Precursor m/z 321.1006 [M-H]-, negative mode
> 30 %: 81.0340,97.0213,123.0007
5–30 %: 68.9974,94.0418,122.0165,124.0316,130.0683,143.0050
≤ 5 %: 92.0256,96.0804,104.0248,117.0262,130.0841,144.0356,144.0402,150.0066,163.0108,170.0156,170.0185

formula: C12H17F3N4OS
fragments: 122.0165 C5HFN3-; 81.0340 C5H5O-; 68.9974 CF3-
smiles: CC1(C)CN(C(=O)Nc2cnn(CC(F)(F)F)c2)CCS1
instrument: Bruker timsTOF Pro 2
collision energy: 60 eV
ccs: 174.2
